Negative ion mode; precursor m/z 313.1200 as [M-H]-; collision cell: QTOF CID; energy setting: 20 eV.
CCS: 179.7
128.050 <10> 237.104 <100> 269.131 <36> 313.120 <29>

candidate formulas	C12H21F3N2O2S (-1.0 ppm), C17H18N2O4 (+2.0 ppm), C14H25ClF2OS (-3.2 ppm), C14H22ClF3O2 (+3.9 ppm), C12H16F2N6O2 (-9.6 ppm); 48 CHNOPSFCl formulas within 10 ppm
formula	C17H18N2O4
fragments	269.131 C16H17N2O2-; 237.104 C15H13N2O-; 128.050 C9H6N-
neutral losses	CO2 (carbon dioxide) to 269.131
smiles	COCC1(C(=O)O)CCN(C(=O)c2ccc3cccnc3c2)C1
